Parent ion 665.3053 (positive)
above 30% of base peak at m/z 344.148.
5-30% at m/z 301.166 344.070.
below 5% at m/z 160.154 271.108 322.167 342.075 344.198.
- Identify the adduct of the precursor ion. [2M+Na]+
- Which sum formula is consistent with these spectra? C17H23NO5
- Anyone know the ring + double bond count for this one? 7
- MS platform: Bruker timsTOF Pro 2
- Energy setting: 20/40/60 eV combined
- CCS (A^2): 253.1
